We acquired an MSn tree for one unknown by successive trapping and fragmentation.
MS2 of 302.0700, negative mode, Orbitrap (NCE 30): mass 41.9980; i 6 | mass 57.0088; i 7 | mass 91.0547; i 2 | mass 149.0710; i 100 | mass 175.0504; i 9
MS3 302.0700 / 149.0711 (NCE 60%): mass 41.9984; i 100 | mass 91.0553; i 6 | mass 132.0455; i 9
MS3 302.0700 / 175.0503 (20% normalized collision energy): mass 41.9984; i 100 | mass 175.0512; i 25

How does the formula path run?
C15H13ClN3O2-, minus C7H4ClNO gives C8H9N2O-
C15H13ClN3O2-, minus C6H6ClN gives C9H7N2O2-
{"adduct": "[M-H]-", "formula": "C15H14ClN3O2", "smiles": "O=C(Cc1ccccc1)NNC(=O)Nc1cccc(Cl)c1"}
